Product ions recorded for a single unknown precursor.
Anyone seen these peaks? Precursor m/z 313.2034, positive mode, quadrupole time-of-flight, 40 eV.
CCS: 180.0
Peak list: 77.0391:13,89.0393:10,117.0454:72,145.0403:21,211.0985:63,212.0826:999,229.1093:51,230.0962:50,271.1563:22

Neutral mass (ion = [M+H]+): 313.2034 - 1.0073 = 312.1961 Da.
Tolerance 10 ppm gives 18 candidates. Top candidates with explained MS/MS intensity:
C10H26ClFN8 +2.6 ppm, 84%
C18H24N4O +3.6 ppm, 96%
C8H22F2N10O +4.8 ppm, 87%
Going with C18H24N4O here - most fragments fit it, +3.6 ppm off, RDBE 9.
Fragments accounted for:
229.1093 C12H13N4O+, loss of C6H12
212.0826 C12H10N3O+, loss of C6H15N
211.0985 C12H11N4+, loss of C6H14O
The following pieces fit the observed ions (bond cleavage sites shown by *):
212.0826 *C(=O)c1nc(C2CC2)n(-c2ccccc2)n1
Taken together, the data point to c1ccc(-n2nc(C(=O)N(C(C)C)C(C)C)nc2C2CC2)cc1 (C18H24N4O).
